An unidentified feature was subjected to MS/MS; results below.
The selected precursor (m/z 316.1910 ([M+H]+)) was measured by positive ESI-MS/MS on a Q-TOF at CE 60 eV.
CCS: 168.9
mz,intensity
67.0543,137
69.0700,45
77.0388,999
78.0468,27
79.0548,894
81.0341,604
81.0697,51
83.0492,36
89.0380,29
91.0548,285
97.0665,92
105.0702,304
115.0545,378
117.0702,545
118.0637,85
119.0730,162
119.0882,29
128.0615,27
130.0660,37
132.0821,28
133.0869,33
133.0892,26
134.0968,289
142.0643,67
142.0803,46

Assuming [M+H]+, what neutral mass results? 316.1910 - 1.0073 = 315.1837 Da.
How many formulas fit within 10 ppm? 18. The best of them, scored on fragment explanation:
C19H25NO3 +0.9 ppm, 99%
C12H22FN7O2 +5.8 ppm, 90%
C17H22FN5 -7.0 ppm, 95%
C15H21N7O +9.4 ppm, 96%
Taking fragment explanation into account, C19H25NO3 ranks highest (+0.9 ppm; RDBE 8).
Fragments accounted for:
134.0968 C9H12N+, loss of C10H14O3
119.0730 C8H9N+, loss of C11H17O3
117.0702 C9H9+, loss of C10H17NO3
115.0545 C9H7+, loss of C10H19NO3
105.0702 C8H9+, loss of C11H17NO3
91.0548 C7H7+, loss of C12H19NO3; benzyl/tropylium
81.0341 C5H5O+, loss of C14H21NO2
79.0548 C6H7+, loss of C13H19NO3
77.0388 C6H5+, loss of C13H21NO3; phenyl
Fragmentation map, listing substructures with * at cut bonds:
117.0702 *CC(*)c1ccccc1C
115.0545 *CC(*)c1ccccc1C
105.0702 *C(*)c1ccccc1C
91.0548 *c1ccccc1C
ID: C1CC2CC(C(=O)N3CC(c4ccccc4C)OCC3C)C1O2  FORMULA: C19H25NO3
